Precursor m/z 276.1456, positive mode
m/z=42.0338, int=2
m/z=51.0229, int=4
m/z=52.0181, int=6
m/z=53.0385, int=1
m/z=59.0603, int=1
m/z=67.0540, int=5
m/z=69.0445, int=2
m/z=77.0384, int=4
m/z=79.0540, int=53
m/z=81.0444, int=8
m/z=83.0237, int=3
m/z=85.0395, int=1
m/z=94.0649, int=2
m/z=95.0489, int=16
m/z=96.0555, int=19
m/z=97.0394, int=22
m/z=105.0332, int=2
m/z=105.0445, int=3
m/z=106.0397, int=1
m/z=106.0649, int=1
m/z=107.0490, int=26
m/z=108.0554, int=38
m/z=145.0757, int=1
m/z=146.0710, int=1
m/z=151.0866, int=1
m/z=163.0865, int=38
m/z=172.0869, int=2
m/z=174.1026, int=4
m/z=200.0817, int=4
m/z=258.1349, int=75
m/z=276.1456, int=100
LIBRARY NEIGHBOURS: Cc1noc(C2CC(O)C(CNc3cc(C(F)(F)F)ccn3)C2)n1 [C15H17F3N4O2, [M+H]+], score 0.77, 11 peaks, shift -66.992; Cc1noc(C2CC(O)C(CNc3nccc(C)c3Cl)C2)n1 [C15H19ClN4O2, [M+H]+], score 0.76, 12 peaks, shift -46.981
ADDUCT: [M+H]+
CANDIDATE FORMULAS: C13H17N5O2 (+0.4 ppm), C13H25NOS2 (+2.1 ppm), C8H18ClN9 (+3.5 ppm), C10H18FN5O3 (-3.8 ppm); 6 CHNOPSFCl formulas within 5 ppm
FORMULA: C13H17N5O2
FRAGMENTS: 258.1349 C13H16N5O+, 108.0554 C5H6N3+, 79.0540 C6H7+
GROUPS: alcohol
SMILES: Cc1noc(C2CC(O)C(CNc3cnccn3)C2)n1
INSTRUMENT: Orbitrap ID-X, MSn scans merged into one pseudo-MS2
COLLISION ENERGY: stepped or merged NCE 15/20/40/60
